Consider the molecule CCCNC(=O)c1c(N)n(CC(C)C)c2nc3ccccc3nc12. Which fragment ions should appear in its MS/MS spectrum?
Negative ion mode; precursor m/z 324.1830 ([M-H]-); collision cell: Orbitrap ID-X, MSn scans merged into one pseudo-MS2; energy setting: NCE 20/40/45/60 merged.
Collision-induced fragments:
"65.014","2" "115.030","2" "142.041","21" "155.049","24"
"156.057","3" "168.057","2" "181.052","3" "182.060","18"
"183.068","14" "196.075","9" "239.130","100" "324.182","38"
